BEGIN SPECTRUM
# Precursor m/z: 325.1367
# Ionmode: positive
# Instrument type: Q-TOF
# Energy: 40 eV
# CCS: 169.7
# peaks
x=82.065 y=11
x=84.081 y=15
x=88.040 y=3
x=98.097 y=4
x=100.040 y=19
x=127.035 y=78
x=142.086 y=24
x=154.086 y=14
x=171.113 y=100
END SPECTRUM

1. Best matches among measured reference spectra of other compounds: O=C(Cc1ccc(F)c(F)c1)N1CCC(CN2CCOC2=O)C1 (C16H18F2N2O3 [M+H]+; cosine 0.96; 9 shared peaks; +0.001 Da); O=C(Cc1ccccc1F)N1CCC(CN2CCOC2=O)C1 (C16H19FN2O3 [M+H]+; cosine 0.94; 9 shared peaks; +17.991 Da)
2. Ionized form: [M+H]+
3. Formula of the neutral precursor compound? C16H18F2N2O3
4. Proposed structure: O=C(Cc1cc(F)ccc1F)N1CCC(CN2CCOC2=O)C1
